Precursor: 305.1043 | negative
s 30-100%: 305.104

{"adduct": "[M-H]-", "neutral_mass": "306.1117", "formula": "C17H14N4O2", "precursor_ion": "C17H13N4O2-", "instrument": "Orbitrap ID-X", "collision_energy": "NCE 20%"}
